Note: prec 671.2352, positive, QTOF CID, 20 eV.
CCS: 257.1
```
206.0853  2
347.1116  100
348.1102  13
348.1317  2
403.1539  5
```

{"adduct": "[2M+Na]+", "neutral_mass": "324.1222", "formula": "C17H16N4O3"}
